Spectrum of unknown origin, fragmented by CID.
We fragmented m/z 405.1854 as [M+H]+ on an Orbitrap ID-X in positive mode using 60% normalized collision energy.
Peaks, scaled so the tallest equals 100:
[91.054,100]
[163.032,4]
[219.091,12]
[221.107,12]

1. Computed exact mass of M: 404.1783
2. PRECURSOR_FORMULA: C22H25N6S+
3. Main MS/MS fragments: 221.107 C15H13N2+, 219.091 C15H11N2+, 163.032 C8H7N2S+, 91.054 C7H7+
4. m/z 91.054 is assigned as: C7H7+
5. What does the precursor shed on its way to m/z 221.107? C7H12N4S
6. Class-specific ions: 91.054 = benzyl/tropylium
7. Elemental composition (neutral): C22H24N6S
8. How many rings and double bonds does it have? 14
9. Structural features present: thioether; benzene ring; imidazole
10. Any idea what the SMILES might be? c1ccc(Cn2c(CSc3nnnn3C3CCCCC3)nc3ccccc32)cc1
